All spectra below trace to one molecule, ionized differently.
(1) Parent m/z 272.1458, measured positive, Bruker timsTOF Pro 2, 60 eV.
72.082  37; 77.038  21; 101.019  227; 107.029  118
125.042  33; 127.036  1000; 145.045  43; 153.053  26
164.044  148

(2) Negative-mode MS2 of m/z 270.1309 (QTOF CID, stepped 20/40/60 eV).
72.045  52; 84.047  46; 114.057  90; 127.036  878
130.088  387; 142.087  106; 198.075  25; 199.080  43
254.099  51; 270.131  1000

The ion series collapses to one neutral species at 271.1385 from 272.1458 as [M+H]+; 271.1382 from 270.1309 as [M-H]-.
Formula: C14H19F2NO2
Annotated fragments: from the [M-H]- precursor, 142.087 C7H12NO2-; 130.088 C6H12NO2-; 127.036 C7H5F2-; 114.057 C5H8NO2-; 72.045 C3H6NO-
Annotated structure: CC(C)(O)CNC(=O)CCCc1ccc(F)c(F)c1
Record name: 4-(3,4-difluorophenyl)-N-(2-hydroxy-2-methylpropyl)butanamide
